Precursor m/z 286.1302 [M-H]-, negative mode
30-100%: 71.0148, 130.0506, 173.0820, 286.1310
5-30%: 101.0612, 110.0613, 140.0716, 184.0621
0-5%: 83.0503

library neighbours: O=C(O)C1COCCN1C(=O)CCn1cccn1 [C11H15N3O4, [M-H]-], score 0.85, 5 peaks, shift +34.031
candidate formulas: C14H25NOS2 (-1.0 ppm), C13H21NO6 (+2.1 ppm), C14H17N5O2 (-2.6 ppm); 18 CHNOPSFCl formulas within 10 ppm
formula: C13H21NO6
smiles: O=C(O)C1COCCN1C(=O)CCOCC1CCCO1
instrument: Bruker timsTOF Pro 2
collision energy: 20 eV
ccs: 166.7
